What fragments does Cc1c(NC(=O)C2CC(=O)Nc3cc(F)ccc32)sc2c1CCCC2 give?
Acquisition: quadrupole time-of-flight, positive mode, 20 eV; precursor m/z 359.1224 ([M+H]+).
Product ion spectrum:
{"MZ": [151.0584, 164.0515, 167.0775, 168.0849, 192.0470, 341.1134, 359.1230], "rel": [58, 37, 3, 100, 2, 4, 90], "ion": ["", "C9H7FNO+", "", "", "C10H10NOS+", "C19H18FN2OS+", "C19H20FN2O2S+"]}
Collision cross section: 183.3
